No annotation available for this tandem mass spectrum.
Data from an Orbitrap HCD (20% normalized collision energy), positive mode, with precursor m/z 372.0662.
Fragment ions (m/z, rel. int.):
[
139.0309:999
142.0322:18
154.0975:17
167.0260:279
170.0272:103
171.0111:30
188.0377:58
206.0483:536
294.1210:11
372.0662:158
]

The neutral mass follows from [M+H]+ as 372.0662 - 1.0073 = 371.0589 Da.
A 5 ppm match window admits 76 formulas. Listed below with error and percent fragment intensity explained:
C9H13Cl2F2N9O +0.3 ppm, 99%
C18H15ClN3O2P -0.3 ppm, 99%
C10H10F5N7OS +0.4 ppm, 99%
C14H14FN3O6S +0.5 ppm, 99%
C16H18ClNO5S -1.3 ppm, 99%
The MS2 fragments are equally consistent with C16H18ClNO5S and with C9H13Cl2F2N9O; C16H18ClNO5S is the formula (-1.3 ppm, RDBE 8).
Taking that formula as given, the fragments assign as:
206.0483 C7H12NO4S+, loss of C9H7ClO
188.0377 C7H10NO3S+, loss of C9H9ClO2
171.0111 C7H7O3S+, loss of C9H12ClNO2
170.0272 C7H8NO2S+, loss of C9H11ClO3
167.0260 C9H8ClO+, loss of C7H11NO4S
139.0309 C8H8Cl+, loss of C8H11NO5S
Substructure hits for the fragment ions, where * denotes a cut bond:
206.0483 *N1CC2(C1)C(C(=O)O)CCS2(=O)=O
167.0260 *C(=O)CCc1ccccc1Cl
139.0309 *CCc1ccccc1Cl
Candidate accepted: O=C(O)C1CCS(=O)(=O)C12CN(C(=O)CCc1ccccc1Cl)C2, C16H18ClNO5S.
